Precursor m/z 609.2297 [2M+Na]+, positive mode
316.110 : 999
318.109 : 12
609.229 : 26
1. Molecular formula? C14H19N3O2S
2. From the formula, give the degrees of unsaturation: 7
3. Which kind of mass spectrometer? Bruker timsTOF Pro 2
4. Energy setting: stepped 20/40/60 eV
5. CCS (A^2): 248.8
